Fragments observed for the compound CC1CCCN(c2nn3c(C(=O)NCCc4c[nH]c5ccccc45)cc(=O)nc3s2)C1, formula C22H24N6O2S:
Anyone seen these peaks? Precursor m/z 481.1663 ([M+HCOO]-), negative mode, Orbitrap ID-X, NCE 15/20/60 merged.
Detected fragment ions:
435.1603,100(C22H23N6O2S-) 345.1382,6
185.0709,23 128.0280,10
57.9751,99 44.9977,3
41.9980,22(CNO-)
